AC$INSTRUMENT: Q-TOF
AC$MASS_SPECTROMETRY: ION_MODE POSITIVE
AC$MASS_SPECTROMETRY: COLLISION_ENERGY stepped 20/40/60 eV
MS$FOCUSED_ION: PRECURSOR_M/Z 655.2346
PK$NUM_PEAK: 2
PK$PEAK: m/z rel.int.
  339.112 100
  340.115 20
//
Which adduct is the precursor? [2M+Na]+. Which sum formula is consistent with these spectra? C17H17FN2O3.
